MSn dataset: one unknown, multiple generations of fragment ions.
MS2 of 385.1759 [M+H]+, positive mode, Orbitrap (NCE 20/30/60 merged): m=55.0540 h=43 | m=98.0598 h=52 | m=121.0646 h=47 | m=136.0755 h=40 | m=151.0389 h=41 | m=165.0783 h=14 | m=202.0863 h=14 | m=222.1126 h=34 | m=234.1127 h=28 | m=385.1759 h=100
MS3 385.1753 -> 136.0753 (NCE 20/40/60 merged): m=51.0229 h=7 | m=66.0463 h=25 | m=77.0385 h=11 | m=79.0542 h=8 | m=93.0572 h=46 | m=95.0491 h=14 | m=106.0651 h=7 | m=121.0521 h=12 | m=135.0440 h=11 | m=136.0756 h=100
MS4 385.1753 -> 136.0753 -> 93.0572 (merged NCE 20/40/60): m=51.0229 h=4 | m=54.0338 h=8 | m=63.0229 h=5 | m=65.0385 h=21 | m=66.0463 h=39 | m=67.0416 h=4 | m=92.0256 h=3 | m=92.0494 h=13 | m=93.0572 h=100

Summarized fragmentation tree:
C21H25N2O5+ -(C13H15NO4)-> C8H10NO+ -(C2H3O)-> C6H7N+
{"formula": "C21H24N2O5", "smiles": "C1CCCN1C(=O)c1ccc(OCC(=O)Nc2ccc(OC)cc2)c(OC)c1"}
